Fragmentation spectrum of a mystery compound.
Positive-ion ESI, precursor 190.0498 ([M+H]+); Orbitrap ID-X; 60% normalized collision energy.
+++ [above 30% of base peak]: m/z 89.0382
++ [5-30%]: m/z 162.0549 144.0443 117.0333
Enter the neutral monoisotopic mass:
189.0426
The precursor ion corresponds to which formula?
C10H8NO3+
Which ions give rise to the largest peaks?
162.0549 C9H8NO2+; 144.0443 C9H6NO+
Interpret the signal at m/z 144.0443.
C9H6NO+
What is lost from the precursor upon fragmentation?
CO (carbon monoxide) to 162.0549; CH2O2 (formic acid (or H2O + CO)) to 144.0443
What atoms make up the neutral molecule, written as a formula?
C10H7NO3
How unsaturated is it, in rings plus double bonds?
8
Assign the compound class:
Isoquinolines and derivatives
Groups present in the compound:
carboxylic acid, benzene ring, pyridine
Proposed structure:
O=C(O)c1cc2ccccc2c(=O)[nH]1
